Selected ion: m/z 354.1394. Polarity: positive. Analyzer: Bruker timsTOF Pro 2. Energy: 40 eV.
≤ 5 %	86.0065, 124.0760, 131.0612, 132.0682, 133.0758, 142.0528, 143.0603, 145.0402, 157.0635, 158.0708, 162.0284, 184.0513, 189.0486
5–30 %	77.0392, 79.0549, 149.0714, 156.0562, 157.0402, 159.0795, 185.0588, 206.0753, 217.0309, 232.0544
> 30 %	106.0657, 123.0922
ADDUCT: [M+H]+
FORMULA: C18H19N5OS
SMILES: CSc1cnn(-c2ccccc2)c1NC(=O)NCc1cccc(C)n1
